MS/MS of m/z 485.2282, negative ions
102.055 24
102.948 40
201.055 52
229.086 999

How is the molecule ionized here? [M-H]-
Best-fit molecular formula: C26H34N2O7
What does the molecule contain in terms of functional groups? carboxylic acid; amide; benzene ring
Translate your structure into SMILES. Cc1c(OCC(=O)NC(CC(C)C)C(=O)NCCCC(=O)O)ccc2c3c(c(=O)oc12)CCCC3
Compound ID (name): EiM07-17383
Instrument: Orbitrap ID-X
Collision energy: NCE 60%
